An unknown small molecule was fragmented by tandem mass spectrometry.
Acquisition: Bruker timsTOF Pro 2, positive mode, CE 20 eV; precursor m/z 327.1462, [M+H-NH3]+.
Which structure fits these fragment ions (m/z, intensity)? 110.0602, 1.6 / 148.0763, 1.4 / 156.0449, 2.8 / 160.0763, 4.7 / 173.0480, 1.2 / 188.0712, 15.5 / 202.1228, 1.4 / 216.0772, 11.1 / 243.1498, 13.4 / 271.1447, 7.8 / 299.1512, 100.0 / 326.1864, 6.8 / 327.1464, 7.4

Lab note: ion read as [M+H-NH3]+, so M = 327.1462 + 16.0193 = 343.1655 Da.
Even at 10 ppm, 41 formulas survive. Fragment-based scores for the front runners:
C15H26N3O4P -1.8 ppm, 94%
C9H23ClFN9O2 +2.2 ppm, 95%
C17H21N5O3 +3.0 ppm, 96%
C11H22N9O2P +6.0 ppm, 96%
C10H26FN7OS2 +8.9 ppm, 91%
Tie-break: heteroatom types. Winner C17H21N5O3 (+3.0 ppm, RDBE 10); runner-up C11H22N9O2P needs more element kinds.
Identify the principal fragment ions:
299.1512 C16H19N4O2+, loss of carbon monoxide (CO)
216.0772 C11H10N3O2+, loss of C6H9NO
Fragment-to-structure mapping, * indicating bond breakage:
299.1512 *C1CCCCN1C(=O)c1nnn(-c2ccc(OC)cc2)c1C
216.0772 *C(=O)c1nnn(-c2ccc(OC)cc2)c1C
On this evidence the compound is 1-[1-(4-methoxyphenyl)-5-methyl-1H-1,2,3-triazole-4-carbonyl]piperidine-2-carboxamide (C17H21N5O3), SMILES COc1ccc(-n2nnc(C(=O)N3CCCCC3C(N)=O)c2C)cc1.
